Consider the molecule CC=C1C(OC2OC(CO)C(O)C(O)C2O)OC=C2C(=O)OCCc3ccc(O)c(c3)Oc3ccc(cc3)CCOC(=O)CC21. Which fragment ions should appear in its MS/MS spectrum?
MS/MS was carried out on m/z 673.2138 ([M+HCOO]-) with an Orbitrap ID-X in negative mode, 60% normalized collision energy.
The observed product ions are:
INTENSE [> 30 %]:
139.040 [C7H7O3-] / 139.003 [C6H3O4-] / 113.024 [C5H5O3-] / 111.009 [C5H3O3-] / 95.050 [C6H7O-] / 69.034 [C4H5O-]
MODERATE [5–30 %]:
395.112 [C22H19O7-] / 273.113 / 255.102 / 134.037 [C8H6O2-] / 121.029 [C7H5O2-] / 119.050 / 95.014 [C5H3O2-] / 67.019 [C4H3O-] / 59.014 [C2H3O2-]
